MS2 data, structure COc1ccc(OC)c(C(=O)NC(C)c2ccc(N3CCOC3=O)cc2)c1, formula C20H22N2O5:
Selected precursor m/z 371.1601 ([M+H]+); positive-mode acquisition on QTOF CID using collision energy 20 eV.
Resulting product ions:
intense (30-100%):
190.087 [C11H12NO2+]
moderate (5-30%):
182.082 [C9H12NO3+] 165.055 [C9H9O3+]
